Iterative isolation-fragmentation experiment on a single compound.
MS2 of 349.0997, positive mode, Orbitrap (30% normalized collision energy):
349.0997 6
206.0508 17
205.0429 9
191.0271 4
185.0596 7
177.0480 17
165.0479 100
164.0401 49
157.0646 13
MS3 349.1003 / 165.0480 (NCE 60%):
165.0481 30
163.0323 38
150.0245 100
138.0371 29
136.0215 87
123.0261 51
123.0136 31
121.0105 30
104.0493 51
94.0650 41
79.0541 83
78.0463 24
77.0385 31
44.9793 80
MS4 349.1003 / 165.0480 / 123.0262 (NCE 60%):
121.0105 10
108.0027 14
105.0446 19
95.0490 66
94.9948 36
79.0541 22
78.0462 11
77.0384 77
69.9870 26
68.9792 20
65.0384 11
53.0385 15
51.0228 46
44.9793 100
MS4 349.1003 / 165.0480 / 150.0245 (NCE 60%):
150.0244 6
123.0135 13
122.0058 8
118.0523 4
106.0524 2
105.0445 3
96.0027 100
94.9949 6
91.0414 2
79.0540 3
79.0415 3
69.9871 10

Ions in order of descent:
C20H17N2O2S+, minus C12H8O2 gives C8H9N2S+, minus CH2N2 gives C7H7S+
C20H17N2O2S+, minus C12H8O2 gives C8H9N2S+, minus CH3 gives C7H6N2S+
{"adduct": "[M+H]+", "formula": "C20H16N2O2S", "smiles": "Cc1ccc2nc(NC(=O)COc3cccc4ccccc34)sc2c1"}
